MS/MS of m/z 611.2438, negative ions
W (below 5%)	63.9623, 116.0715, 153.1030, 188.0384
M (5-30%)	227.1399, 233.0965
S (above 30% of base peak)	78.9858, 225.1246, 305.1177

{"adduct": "[2M-H]-", "formula": "C12H22N2O5S", "rdbe": "3", "smiles": "CCN(CCC(=O)O)C(=O)C1CCCCN1S(C)(=O)=O", "instrument": "Bruker timsTOF Pro 2", "collision_energy": "40 eV", "ccs": "240.1"}
